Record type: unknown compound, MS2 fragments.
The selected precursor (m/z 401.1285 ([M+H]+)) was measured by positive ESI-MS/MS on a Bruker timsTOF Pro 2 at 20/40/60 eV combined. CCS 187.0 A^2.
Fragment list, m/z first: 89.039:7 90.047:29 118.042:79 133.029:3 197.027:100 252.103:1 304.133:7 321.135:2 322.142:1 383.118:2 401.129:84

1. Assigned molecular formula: C19H20N4O4S
2. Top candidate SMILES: CS(=O)(=O)Cc1ccc(C(=O)Nc2cccc(OCCn3cncn3)c2)cc1
